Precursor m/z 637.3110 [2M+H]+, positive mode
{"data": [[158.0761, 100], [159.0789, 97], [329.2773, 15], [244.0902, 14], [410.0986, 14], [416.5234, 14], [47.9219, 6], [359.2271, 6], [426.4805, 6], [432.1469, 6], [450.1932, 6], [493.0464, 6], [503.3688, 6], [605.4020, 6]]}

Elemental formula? C16H22N4OS
Translate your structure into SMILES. Cc1ccccc1CCNC(=O)NCc1nnc(C(C)C)s1
Which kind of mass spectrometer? Bruker timsTOF Pro 2
Energy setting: 40 eV
CCS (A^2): 238.1
